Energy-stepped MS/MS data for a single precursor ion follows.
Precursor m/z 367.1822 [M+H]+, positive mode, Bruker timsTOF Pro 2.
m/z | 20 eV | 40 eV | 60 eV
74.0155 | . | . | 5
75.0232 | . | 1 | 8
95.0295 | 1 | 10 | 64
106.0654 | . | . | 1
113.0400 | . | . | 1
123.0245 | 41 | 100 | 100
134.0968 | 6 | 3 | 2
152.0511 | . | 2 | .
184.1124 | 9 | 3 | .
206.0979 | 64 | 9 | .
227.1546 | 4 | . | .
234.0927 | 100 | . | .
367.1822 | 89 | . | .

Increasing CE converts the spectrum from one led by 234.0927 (C13H13FNO2+) to one led by 123.0245 (C7H4FO+).
fragments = 234.0927 C13H13FNO2+, 206.0979 C12H13FNO+, 123.0245 C7H4FO+, 95.0295 C6H4F+
formula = C22H23FN2O2
smiles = O=C(Nc1ccc2c(c1)CCC2)C1CCN(C(=O)c2ccc(F)cc2)CC1
